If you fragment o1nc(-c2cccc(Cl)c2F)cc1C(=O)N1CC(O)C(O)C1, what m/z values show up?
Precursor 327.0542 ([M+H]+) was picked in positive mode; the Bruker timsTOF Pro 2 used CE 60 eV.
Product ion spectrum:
195.9970 / 0.14, 168.0021 / 1.00, 147.9970 / 0.03, 141.9862 / 0.07, 140.9911 / 0.53, 133.0326 / 0.16, 132.0256 / 0.19, 128.9913 / 0.09, 116.9912 / 0.25, 108.9844 / 0.05.
